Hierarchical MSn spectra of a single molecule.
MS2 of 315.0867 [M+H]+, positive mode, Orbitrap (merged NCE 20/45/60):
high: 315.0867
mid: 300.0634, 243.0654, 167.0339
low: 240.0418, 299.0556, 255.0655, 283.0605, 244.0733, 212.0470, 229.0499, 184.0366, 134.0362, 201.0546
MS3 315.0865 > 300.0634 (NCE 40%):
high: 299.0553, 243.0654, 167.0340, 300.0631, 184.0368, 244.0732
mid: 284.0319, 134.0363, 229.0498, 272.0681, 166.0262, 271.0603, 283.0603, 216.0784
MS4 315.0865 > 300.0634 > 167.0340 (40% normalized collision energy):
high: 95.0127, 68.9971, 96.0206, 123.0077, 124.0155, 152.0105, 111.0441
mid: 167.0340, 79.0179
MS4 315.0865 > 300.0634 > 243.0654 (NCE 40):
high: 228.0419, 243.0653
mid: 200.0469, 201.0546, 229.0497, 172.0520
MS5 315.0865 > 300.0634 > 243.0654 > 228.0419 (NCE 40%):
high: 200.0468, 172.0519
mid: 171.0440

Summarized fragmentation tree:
C17H15O6+ -(CH3)-> C16H12O6+ -(C2HO2)-> C14H11O4+ -(CH3)-> C13H8O4+
FORMULA	C17H14O6
CLASS	Phenylpropanoids and polyketides > Isoflavonoids > O-methylated isoflavonoids
NAME	Odoratin
SMILES	COc1ccc(-c2coc3cc(O)c(OC)cc3c2=O)cc1O
